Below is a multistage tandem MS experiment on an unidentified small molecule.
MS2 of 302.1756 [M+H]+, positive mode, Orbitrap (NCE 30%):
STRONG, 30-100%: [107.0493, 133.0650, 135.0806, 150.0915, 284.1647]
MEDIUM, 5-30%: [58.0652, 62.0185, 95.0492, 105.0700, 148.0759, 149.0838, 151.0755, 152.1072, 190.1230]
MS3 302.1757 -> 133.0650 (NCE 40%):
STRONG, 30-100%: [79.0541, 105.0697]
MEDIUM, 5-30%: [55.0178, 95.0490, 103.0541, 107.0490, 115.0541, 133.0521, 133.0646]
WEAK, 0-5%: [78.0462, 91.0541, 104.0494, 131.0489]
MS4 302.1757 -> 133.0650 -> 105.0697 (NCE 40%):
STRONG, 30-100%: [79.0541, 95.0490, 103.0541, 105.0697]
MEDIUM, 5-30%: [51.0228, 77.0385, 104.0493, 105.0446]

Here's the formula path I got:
C18H24NO3+ -(C9H15NO2)-> C9H9O+ -(CO)-> C8H9+
formula: C18H23NO3
class: Benzenoids > Benzene and substituted derivatives > Phenylpropanes
smiles: c1(OCC(C)NC(C)C(O)c2ccc(O)cc2)ccccc1
name: isoxsuprine
